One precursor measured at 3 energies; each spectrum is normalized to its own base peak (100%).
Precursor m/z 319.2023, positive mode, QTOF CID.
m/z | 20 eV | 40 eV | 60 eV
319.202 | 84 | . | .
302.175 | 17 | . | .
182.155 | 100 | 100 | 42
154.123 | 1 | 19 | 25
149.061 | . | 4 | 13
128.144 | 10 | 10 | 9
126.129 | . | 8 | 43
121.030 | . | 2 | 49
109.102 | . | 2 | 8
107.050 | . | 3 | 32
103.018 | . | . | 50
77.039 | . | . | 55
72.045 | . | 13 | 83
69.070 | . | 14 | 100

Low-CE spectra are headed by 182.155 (C11H20NO+); high-CE spectra are headed by 69.070 (C5H9+).
Adduct	[M+H]+
Fragments	302.175 C18H24NO3+; 182.155 C11H20NO+; 154.123 C9H16NO+; 149.061 C9H9O2+; 128.144 C8H18N+; 126.129 C8H16N+; 121.030 C7H5O2+; 107.050 C7H7O+
Formula	C18H26N2O3
Smiles	CC1CCCC(C)N(C(=O)CCOc2ccc(C(N)=O)cc2)C1
